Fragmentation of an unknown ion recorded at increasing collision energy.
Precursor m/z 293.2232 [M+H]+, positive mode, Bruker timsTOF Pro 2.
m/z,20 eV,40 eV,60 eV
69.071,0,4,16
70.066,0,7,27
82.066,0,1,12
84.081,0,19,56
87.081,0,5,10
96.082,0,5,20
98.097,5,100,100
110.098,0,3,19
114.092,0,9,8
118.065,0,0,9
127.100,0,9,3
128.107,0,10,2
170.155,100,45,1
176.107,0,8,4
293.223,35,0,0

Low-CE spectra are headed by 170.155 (C10H20NO+); high-CE spectra are headed by 98.097 (C6H12N+).
- Assign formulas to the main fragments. 170.155 C10H20NO+; 110.098 C7H12N+; 98.097 C6H12N+; 96.082 C6H10N+; 87.081 C5H11O+; 84.081 C5H10N+; 82.066 C5H8N+; 70.066 C4H8N+
- Which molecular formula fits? C17H28N2O2
- Give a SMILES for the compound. COc1cccc(NC2CCN(CC(O)C(C)C)CC2)c1
